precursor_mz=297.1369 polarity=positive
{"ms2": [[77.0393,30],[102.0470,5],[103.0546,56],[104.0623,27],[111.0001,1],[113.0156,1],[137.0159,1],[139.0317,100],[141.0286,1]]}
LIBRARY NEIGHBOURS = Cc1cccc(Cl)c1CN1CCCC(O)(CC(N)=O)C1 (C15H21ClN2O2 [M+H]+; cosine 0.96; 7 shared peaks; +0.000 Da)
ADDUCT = [M+H]+
CANDIDATE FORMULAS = C10H18F2N4O4 (0.0 ppm), C15H21ClN2O2 (+1.6 ppm), C13H20ClF3N2 (+9.8 ppm); 31 CHNOPSFCl formulas within 10 ppm
FORMULA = C15H21ClN2O2
SMILES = C(N)(=O)C1(COC)CCCN1Cc1ccc(Cl)cc1C
INSTRUMENT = Bruker timsTOF Pro 2
COLLISION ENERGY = 60 eV
CCS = 167.9
